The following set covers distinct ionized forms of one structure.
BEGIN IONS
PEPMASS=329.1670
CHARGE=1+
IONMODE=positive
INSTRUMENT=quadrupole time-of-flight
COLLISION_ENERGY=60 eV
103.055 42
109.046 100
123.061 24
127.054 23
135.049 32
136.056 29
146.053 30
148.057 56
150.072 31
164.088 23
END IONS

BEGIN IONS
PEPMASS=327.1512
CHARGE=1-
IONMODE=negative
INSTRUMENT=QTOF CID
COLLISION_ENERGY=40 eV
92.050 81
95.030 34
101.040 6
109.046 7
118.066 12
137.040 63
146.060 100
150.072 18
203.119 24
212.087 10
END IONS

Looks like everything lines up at 328.1597 from 329.1670 as [M+H]+, 328.1585 from 327.1512 as [M-H]- neutral.
Molecular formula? C19H21FN2O2
Q: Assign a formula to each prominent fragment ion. from the [M-H]- precursor, 118.066 C8H8N-, 109.046 C7H6F-, 101.040 C8H5-, 95.030 C6H4F-, 92.050 C6H6N-
Proposed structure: CC(C(=O)Nc1ccccc1)N1CCOC(c2cccc(F)c2)C1
